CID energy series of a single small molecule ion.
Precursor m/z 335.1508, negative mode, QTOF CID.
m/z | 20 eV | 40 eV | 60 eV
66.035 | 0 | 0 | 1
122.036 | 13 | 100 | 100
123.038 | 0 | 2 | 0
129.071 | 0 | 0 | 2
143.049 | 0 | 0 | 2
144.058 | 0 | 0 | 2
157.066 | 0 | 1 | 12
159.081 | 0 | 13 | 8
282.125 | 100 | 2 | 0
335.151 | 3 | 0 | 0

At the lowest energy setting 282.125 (C16H16N3O2-) is the base peak; at the highest, 122.036 (C5H4N3O-) is.
{"adduct": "[M-H]-", "fragments": "282.125 C16H16N3O2-, 159.081 C11H11O-, 157.066 C11H9O-, 122.036 C5H4N3O-", "formula": "C19H20N4O2", "smiles": "O=C(Nc1cc(C)nn1CCC#N)c1oc2c(C)ccc(C)c2c1C"}
